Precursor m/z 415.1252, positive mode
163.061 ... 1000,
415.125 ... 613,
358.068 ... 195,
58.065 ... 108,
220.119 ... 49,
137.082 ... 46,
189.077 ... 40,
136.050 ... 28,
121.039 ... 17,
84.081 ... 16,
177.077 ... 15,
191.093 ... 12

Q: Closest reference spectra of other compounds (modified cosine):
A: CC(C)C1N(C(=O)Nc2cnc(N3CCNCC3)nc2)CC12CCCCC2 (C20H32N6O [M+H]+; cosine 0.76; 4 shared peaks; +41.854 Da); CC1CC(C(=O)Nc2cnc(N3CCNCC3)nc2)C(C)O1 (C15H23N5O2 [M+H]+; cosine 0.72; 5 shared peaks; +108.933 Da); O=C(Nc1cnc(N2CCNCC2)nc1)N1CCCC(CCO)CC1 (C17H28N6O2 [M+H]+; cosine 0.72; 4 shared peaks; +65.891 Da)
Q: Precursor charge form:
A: [M+H]+
Q: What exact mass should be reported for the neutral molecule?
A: 414.1183
Q: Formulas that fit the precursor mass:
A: C17H18ClF3N6O (-0.8 ppm), C14H19ClN8O5 (+3.0 ppm), C16H25ClF2N2O4S (-3.0 ppm), C9H25ClF2N8O2S2 (-4.6 ppm); 113 CHNOPSFCl formulas within 5 ppm
Q: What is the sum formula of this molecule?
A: C17H18ClF3N6O
Q: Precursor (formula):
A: C17H19ClF3N6O+
Q: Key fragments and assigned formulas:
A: 358.068 C14H12ClF3N5O+; 163.061 C7H7N4O+; 58.065 C3H8N+
Q: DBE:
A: 10
Q: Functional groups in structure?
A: tertiary amine; urea; benzene ring; piperazine; pyrimidine; trifluoromethyl; aryl chloride
Q: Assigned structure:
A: CN1CCN(c2ncc(NC(=O)Nc3ccc(Cl)c(C(F)(F)F)c3)cn2)CC1
Q: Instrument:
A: Orbitrap ID-X
Q: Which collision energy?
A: merged NCE 20/45/60
